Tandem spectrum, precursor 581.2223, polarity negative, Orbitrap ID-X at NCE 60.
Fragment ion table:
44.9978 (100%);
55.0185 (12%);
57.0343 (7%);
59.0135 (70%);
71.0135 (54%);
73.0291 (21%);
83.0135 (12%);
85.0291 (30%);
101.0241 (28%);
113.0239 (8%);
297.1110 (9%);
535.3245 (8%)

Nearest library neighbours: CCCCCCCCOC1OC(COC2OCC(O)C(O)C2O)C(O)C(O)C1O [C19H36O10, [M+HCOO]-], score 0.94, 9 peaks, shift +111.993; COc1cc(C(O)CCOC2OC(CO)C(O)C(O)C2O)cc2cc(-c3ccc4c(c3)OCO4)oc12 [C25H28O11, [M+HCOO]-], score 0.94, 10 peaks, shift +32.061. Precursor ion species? [M+HCOO]-. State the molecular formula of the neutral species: C27H36O11. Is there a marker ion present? 113.0239 = hexuronic-acid or hexose ring fragment; 59.0135 = acetate or sugar cross-ring ion. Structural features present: alcohol, methoxy, glycoside, benzene ring. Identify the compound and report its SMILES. COc1ccc(C2Oc3c(OC)cc(CCCO)cc3C2COC2OC(CO)C(O)C(O)C2O)cc1OC.
